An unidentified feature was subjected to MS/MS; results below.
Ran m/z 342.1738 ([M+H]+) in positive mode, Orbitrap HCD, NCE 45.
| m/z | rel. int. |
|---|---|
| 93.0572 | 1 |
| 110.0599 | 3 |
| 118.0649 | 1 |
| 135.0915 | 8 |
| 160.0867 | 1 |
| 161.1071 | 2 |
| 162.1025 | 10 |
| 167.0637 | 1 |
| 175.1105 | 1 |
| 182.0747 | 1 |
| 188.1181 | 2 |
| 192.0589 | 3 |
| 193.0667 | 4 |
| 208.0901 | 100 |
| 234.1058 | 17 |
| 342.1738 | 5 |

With [M+H]+ as the ion type, we get M = 342.1738 - 1.0073 = 341.1665.
Candidates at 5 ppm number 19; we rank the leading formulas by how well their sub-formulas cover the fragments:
C17H25ClFN3O -1.5 ppm, 99%
C18H23N5S -2.6 ppm, 98%
C12H22F3N5O3 -2.8 ppm, 83%
C13H26F2N3O3P -4.3 ppm, 83%
C14H25F2NO6 +4.5 ppm, 80%
Rather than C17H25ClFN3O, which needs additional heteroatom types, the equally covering C18H23N5S is selected (-2.6 ppm, RDBE 10).
MS2 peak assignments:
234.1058 C12H16N3S+, loss of C6H8N2
208.0901 C10H14N3S+, loss of C8H10N2
193.0667 C9H11N3S+, loss of C9H13N2
162.1025 C9H12N3+, loss of C9H12N2S
135.0915 C8H11N2+, loss of C10H13N3S
The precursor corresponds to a C18H23N5S species with structure CSc1nc(C2CC2)cc(N2CCN(Cc3ccccn3)CC2)n1.
